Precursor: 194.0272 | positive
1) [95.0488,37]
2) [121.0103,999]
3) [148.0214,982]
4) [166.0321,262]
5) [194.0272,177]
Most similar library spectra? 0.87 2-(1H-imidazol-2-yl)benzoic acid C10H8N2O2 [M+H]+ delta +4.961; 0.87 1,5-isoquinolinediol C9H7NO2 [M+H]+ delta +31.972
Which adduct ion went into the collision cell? [M+H]+
Possible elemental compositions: C7HF2N5 (-0.4 ppm), C9H7NO2S (+0.9 ppm)
Anyone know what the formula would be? C9H7NO2S
Assigned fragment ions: 166.0321 C8H8NOS+; 148.0214 C8H6NS+
Tentative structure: C(=O)(O)Cc1nsc2ccccc12
Compound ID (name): 1,2-Benzisothiazole-3-acetic acid
Instrument: Orbitrap ID-X
Collision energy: stepped or merged NCE 20/30/60
